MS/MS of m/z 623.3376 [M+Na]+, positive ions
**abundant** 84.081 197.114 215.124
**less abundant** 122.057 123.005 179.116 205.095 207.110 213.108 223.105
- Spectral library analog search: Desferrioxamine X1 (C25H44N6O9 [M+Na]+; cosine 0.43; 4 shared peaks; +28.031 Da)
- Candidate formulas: C27H48N6O9 (+0.2 ppm), C21H46F6N10OS (+0.5 ppm), C32H53FO7S (-2.0 ppm), C39H44N4O2 (+3.3 ppm); 146 CHNOPSFCl formulas within 5 ppm
- What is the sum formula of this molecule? C27H48N6O9
- Which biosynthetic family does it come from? Amino acids and Peptides; Oligopeptides; Cyclic peptides
- Please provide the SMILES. O=C1CCC(=O)N(O)CCCCCNC(=O)CCC(=O)N(O)CCCCCNC(=O)CCC(=O)N(O)CCCCCN1
- Best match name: Nocardamine
- What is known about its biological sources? Streptomyces coelicolor, Streptomyces albidoflavus, Streptomyces wadayamensis and others
- Instrument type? Orbitrap ID-X
- Collision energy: NCE 60%
